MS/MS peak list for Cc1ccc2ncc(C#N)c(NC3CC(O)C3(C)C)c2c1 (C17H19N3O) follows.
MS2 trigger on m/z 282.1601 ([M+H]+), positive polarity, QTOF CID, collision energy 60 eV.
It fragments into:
184.0869 [100][C11H10N3+] 183.0824 [96] 142.0543 [87] 130.0654 [67] 169.0642 [62] 182.0741 [53] 140.0499 [36][C10H6N+] 103.0547 [34] 116.0505 [26] 167.0601 [20][C11H7N2+]
